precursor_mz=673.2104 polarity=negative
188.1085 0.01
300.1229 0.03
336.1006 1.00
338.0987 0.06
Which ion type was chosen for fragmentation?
[2M-H]-
Neutral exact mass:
337.1081
Deduce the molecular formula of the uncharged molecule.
C17H20ClNO4
What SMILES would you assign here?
O=C(O)C1CC1C(=O)NCC1(c2ccccc2Cl)CCOCC1
Instrument:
Bruker timsTOF Pro 2
Collision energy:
40 eV
Collision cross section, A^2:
244.1
